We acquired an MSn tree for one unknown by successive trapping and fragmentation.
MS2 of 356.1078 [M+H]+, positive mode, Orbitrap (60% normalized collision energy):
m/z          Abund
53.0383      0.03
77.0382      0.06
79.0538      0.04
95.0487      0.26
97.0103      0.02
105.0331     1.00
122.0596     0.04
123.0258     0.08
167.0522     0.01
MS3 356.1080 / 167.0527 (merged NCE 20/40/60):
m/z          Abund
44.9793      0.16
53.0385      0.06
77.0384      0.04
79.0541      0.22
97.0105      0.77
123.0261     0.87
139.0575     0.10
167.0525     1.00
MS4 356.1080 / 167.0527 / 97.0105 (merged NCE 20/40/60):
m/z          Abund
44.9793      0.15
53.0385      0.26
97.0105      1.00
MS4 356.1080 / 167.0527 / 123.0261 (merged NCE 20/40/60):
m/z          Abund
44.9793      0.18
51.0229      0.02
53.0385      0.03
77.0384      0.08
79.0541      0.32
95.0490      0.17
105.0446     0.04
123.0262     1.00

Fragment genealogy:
C17H23ClNO3S+, minus C8H12ClNO2 gives C9H11OS+, minus C4H6O gives C5H5S+
C17H23ClNO3S+, minus C8H12ClNO2 gives C9H11OS+, minus C2H4O gives C7H7S+
1. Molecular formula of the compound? C17H22ClNO3S
2. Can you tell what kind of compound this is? Benzene and substituted derivatives / Benzoic acids and derivatives
3. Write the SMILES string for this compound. COC(=O)CCCCC1SCC(NC(=O)c2ccccc2)C1Cl
